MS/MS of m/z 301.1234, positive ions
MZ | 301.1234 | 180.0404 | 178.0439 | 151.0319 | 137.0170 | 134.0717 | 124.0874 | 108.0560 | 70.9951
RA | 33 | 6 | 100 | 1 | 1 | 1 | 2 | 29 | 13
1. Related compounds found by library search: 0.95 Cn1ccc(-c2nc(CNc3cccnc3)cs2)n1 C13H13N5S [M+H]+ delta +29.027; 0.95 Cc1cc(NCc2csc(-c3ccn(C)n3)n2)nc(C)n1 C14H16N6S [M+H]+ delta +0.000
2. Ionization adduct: [M+H]+
3. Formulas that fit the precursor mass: C11H25O5PS (+0.3 ppm), C8H15F3N6O3 (+1.2 ppm), C14H16N6S (+1.4 ppm); 41 CHNOPSFCl formulas within 10 ppm
4. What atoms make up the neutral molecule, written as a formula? C14H16N6S
5. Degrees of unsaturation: 10
6. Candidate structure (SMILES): CCc1cc(NCc2csc(-c3ccn(C)n3)n2)ncn1
7. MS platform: Bruker timsTOF Pro 2
8. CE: stepped 20/40/60 eV
9. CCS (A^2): 177.2
